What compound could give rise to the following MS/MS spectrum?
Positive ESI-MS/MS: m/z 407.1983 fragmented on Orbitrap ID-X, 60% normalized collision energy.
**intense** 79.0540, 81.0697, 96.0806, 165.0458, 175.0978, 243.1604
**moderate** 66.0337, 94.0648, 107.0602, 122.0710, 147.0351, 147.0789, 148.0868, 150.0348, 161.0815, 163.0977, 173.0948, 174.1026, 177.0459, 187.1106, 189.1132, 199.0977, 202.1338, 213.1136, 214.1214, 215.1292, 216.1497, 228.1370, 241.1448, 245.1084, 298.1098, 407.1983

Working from [M+H]+: M = 407.1983 - 1.0073 = 406.1910 Da.
55 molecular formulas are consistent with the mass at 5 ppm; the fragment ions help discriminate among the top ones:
C25H22N6 +1.1 ppm, 87%
C15H31N6O3PS -1.4 ppm, 78%
C17H23F5N6 +1.4 ppm, 86%
C22H23FN6O -1.8 ppm, 100%
C17H26N8O2S +2.7 ppm, 89%
The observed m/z 165.0458 matches C8H6FN2O+, which is contained in C22H23FN6O and absent from C17H26N8O2S.
Given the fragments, C22H23FN6O is the most plausible formula (-1.8 ppm; RDBE 14).
Peak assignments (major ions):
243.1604 C14H19N4+, loss of C8H5FN2O
175.0978 C9H11N4+, loss of C13H13FN2O
165.0458 C8H6FN2O+, loss of C14H18N4
148.0868 C8H10N3+, loss of C14H14FN3O
96.0806 C6H10N+, loss of C16H14FN5O
81.0697 C6H9+, loss of C16H15FN6O
79.0540 C6H7+, loss of C16H17FN6O
Structural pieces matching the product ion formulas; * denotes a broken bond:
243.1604 *CC1CCN(c2cc(C)nc3cc(C)nn23)CC1
165.0458 *n1cnc2cc(F)ccc2c1=O
148.0868 *c1cc(C)nc2cc(C)nn12
96.0806 *CC1CCN(*)CC1
With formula C22H23FN6O, the structure that explains the spectrum is Cc1cc(N2CCC(Cn3cnc4cc(F)ccc4c3=O)CC2)n2nc(C)cc2n1.
